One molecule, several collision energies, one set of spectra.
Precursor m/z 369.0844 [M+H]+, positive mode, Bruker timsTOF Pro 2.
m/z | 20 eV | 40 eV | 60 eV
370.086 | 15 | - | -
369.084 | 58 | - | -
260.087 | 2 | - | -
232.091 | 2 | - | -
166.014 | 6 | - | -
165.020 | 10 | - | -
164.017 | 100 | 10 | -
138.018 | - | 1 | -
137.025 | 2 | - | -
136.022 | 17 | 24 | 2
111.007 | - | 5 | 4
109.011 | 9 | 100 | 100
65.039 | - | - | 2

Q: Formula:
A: C18H16N4OS2
Q: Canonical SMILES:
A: c1(CSc2nnc(-c3cccc(C)c3)n2C)coc(-c2cccs2)n1
Q: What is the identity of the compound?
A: 4-methyl-3-(3-methylphenyl)-5-({[2-(thiophen-2-yl)-1,3-oxazol-4-yl]methyl}sulfanyl)-4H-1,2,4-triazole
